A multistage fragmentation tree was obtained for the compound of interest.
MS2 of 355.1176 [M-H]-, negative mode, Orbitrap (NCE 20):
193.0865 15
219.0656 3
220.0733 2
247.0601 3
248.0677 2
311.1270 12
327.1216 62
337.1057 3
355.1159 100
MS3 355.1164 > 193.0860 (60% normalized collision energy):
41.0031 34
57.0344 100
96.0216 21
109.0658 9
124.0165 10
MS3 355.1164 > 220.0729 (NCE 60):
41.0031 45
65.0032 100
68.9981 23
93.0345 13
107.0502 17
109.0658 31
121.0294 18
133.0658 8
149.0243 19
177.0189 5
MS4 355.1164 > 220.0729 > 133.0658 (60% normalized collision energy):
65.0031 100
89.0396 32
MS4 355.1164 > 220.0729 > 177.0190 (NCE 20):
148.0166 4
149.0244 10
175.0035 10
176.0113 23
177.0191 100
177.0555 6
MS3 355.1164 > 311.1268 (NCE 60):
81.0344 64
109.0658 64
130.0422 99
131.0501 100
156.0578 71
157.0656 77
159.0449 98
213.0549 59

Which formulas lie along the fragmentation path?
C20H19O6- -(C9H6O3)-> C11H13O3-
C20H19O6- -(C8H7O2)-> C12H12O4- -(C3H3O3)-> C9H9O-
C20H19O6- -(C8H7O2)-> C12H12O4- -(C3H7)-> C9H5O4-
C20H19O6- -(CO2)-> C19H19O4-
FORMULA: C20H20O6
CLASS: Phenylpropanoids and polyketides > Flavonoids > Flavans
SMILES: C1(O)C(=O)c2c(O)cc(O)c(CC=C(C)C)c2OC1c1ccc(O)cc1
NAME: (2S,3S)-3,5,7-Trihydroxy-2-(4-hydroxyphenyl)-8-(3-methylbut-2-enyl)-2,3-dihydrochromen-4-one
